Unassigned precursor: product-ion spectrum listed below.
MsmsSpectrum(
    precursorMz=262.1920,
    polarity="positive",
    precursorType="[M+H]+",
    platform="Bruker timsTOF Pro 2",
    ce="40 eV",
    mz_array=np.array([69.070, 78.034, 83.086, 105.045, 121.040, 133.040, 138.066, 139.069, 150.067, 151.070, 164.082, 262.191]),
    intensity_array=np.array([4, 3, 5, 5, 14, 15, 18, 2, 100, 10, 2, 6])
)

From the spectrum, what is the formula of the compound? C15H23N3O. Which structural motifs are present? amide; aniline nitrogen; pyridine; pyrrolidine. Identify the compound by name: 2-[2-(2,2-dimethylpropyl)pyrrolidin-1-yl]pyridine-4-carboxamide. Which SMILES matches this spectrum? CC(C)(C)CC1CCCN1c1cc(C(N)=O)ccn1.
